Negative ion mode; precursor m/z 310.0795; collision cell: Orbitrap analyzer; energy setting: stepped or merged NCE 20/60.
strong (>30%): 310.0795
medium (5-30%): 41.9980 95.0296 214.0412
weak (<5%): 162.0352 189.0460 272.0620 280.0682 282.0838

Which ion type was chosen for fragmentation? [M-H]-
What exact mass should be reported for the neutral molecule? 311.0870
Formula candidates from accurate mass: C7H9F4N9O (+0.5 ppm), C17H11F2N3O (-0.8 ppm), C7H17F3N3O5P (+3.2 ppm), C13H18N3O2PS (+3.3 ppm), C12H20ClFNO3P (+4.6 ppm); 28 CHNOPSFCl formulas within 5 ppm
Top-ranked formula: C17H11F2N3O
Substructure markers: 41.9980 = cyanate
Groups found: amide, benzene ring, pyrimidine, aryl fluoride
Enter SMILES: Fc1ccc(C(=O)Nc2cnc(-c3ccc(F)cc3)nc2)cc1
What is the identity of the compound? 4-fluoro-N-[2-(4-fluorophenyl)pyrimidin-5-yl]benzamide
